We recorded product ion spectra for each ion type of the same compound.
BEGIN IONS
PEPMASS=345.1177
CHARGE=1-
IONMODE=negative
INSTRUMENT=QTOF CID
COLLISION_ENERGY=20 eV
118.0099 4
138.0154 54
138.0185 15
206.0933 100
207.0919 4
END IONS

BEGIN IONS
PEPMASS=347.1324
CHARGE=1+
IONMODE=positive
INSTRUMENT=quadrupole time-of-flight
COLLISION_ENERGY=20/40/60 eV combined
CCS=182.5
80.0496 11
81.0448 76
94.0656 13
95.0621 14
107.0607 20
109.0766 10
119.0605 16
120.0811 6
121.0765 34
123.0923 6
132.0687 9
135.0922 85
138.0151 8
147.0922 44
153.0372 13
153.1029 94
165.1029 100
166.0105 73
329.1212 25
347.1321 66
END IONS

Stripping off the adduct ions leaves 346.1250 from 345.1177 as [M-H]-; 346.1251 from 347.1324 as [M+H]+.
Q: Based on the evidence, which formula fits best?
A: C17H16F2N4O2
Q: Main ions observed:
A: from the [M+H]+ precursor, 166.0105 C8H2F2NO+, 147.0922 C9H11N2+, 135.0922 C8H11N2+, 121.0765 C7H9N2+, 81.0448 C4H5N2+
Q: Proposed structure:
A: N#Cc1cc(F)c(C(=O)NCC2CCCOC2c2ccn[nH]2)c(F)c1
